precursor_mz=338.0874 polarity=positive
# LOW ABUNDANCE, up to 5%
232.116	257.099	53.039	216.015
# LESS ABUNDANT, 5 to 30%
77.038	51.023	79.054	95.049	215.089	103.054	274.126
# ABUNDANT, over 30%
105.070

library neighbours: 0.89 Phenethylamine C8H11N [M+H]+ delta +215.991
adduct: [M+H]+
neutral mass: 337.0806
formula: C16H19NO3S2
fragments: 216.015 C8H10NO2S2+, 105.070 C8H9+, 103.054 C8H7+, 79.054 C6H7+, 77.038 C6H5+
diagnostic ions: 77.038 = phenyl
smiles: c1ccc(CS(=O)(=O)NCCc2ccc(C(C)=O)s2)cc1C
name: N-(2-(5-acetylthiophen-2-yl)ethyl)-1-(m-tolyl)methanesulfonamide
instrument: Orbitrap ID-X, MSn scans merged into one pseudo-MS2
collision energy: stepped or merged NCE 15/20/40/60
